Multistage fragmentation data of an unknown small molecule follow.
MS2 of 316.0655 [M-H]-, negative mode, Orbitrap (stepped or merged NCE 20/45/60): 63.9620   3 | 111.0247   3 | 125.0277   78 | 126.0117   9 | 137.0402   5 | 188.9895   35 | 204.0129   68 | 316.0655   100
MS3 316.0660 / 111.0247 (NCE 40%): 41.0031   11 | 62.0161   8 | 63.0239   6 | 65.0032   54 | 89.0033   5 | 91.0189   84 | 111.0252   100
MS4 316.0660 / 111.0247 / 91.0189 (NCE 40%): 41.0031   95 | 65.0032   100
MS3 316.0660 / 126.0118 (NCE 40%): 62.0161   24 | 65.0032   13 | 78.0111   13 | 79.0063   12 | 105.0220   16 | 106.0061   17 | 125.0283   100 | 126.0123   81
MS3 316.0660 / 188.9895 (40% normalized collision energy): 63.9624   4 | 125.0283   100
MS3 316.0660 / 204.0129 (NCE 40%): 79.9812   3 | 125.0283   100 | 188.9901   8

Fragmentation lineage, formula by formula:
C13H15FNO5S-, minus C7H11NO4S gives C6H4FO-, minus FH gives C6H3O-
Question: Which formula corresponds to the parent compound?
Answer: C13H16FNO5S
Question: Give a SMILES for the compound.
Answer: COc1ccc(S(=O)(=O)NC2CCC(C(=O)O)C2)cc1F
Question: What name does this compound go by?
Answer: rac-(1R,3S)-3-(3-fluoro-4-methoxybenzenesulfonamido)cyclopentane-1-carboxylic acid
